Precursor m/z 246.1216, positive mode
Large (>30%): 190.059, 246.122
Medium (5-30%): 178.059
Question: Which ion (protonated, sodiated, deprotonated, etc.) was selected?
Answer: [M+H-H2O]+
Question: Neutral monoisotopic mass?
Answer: 263.1245
Question: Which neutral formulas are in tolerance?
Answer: C11H16F3N3O (+1.3 ppm), C13H20ClF2N (-1.3 ppm), C8H17N5O5 (+7.3 ppm); 12 CHNOPSFCl formulas within 10 ppm
Question: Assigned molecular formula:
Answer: C11H16F3N3O
Question: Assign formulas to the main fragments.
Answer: 190.059 C7H7F3N3+, 178.059 C6H7F3N3+
Question: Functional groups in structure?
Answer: alcohol; pyrimidine; trifluoromethyl
Question: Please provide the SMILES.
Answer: CCCC(O)CNc1nc(C)cc(C(F)(F)F)n1
Question: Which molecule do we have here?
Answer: 1-{[4-methyl-6-(trifluoromethyl)pyrimidin-2-yl]amino}pentan-2-ol
Question: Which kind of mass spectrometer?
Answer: Bruker timsTOF Pro 2
Question: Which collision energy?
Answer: 20 eV
Question: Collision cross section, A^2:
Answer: 149.9
